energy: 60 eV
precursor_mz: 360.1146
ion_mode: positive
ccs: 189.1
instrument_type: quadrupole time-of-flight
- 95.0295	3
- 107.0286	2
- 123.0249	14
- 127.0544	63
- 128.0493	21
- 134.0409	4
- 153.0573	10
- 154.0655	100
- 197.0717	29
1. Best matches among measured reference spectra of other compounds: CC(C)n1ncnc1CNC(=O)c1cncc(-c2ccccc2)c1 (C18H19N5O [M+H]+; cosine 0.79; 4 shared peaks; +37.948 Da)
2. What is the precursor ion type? [M+H]+
3. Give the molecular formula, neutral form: C21H14FN3O2
4. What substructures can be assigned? amide, benzene ring, pyridine, aryl fluoride
5. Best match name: 5-(2-fluorophenyl)-N-(5-phenylpyridin-2-yl)-1,2-oxazole-3-carboxamide
6. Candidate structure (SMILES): O=C(Nc1ccc(-c2ccccc2)cn1)c1cc(-c2ccccc2F)on1
